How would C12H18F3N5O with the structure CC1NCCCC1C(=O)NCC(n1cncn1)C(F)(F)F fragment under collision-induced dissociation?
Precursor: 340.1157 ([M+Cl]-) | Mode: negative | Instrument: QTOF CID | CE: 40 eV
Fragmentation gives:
<mz_array>83.0058 103.0109 113.0175 130.0221 161.0470</mz_array>
<intensity_array>7 20 5 100 7</intensity_array>
<label>"" "" "" "C4H2F2N3-" ""</label>
Ion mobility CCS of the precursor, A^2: 169.7
